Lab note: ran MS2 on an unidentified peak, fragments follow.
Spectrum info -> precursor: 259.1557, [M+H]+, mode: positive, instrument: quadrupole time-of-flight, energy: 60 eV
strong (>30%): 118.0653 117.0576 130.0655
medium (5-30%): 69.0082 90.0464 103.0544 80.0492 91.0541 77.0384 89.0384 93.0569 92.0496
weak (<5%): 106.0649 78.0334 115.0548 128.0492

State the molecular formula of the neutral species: C14H18N4O
SMILES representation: CC(C)c1noc(N2CCCC2c2cccnc2)n1
Assigned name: 3-{1-[3-(propan-2-yl)-1,2,4-oxadiazol-5-yl]pyrrolidin-2-yl}pyridine
